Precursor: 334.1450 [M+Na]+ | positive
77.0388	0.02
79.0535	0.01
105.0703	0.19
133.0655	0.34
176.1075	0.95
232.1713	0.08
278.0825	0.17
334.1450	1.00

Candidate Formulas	C16H25NO3S (+0.9 ppm), C14H27F2NS2 (+1.5 ppm), C11H20F3N5O2 (-3.6 ppm), C8H22ClN9O2 (-8.7 ppm); 25 CHNOPSFCl formulas within 10 ppm
Formula	C16H25NO3S
Smiles	Cc1cccc(C(=O)N(CCS(C)(=O)=O)C(C)(C)C)c1C
Instrument	Bruker timsTOF Pro 2
Collision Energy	stepped 20/40/60 eV
Ccs	179.0
